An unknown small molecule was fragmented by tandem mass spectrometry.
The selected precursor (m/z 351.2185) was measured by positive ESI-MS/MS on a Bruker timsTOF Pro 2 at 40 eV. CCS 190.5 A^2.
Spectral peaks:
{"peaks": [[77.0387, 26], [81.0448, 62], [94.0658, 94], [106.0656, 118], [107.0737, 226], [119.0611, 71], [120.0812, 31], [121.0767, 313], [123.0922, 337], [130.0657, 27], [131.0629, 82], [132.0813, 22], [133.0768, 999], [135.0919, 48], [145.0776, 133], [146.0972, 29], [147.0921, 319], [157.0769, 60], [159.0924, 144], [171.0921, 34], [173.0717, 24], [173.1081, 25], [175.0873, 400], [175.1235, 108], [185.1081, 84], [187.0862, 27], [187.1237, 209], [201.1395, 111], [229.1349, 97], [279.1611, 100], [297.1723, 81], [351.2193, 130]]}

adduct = [M+H]+
precursor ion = C21H27N4O+
formula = C21H26N4O
rdbe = 11
groups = amide, pyridine, pyrazole
smiles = Cc1cc(CNC(=O)C2C3CCC2(c2ccnn2C2CCC2)C3)ccn1
